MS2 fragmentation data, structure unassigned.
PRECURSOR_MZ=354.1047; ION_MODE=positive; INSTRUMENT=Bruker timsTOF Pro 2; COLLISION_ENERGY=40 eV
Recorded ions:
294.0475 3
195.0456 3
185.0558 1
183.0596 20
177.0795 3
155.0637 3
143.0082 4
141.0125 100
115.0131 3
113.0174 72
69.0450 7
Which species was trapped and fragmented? [M+H]+
What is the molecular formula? C16H20ClN3O2S
In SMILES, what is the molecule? COc1cc(Cl)c(C)cc1NC(=O)CSc1nccn1C(C)C
